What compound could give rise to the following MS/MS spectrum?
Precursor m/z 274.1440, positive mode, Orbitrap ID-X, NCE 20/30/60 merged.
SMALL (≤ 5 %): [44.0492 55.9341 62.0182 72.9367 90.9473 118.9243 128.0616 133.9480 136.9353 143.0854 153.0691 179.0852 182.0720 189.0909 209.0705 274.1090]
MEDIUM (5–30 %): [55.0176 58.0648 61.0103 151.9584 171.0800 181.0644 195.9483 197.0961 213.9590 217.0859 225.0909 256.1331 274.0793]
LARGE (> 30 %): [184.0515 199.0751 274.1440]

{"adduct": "[M+H]+", "neutral_mass": "273.1365", "formula": "C16H19NO3", "class": "Amaryllidaceae alkaloids", "smiles": "CN1CCC23C=CC(O)CC2Oc2c(O)ccc(c23)C1", "name": "Sanguinine"}
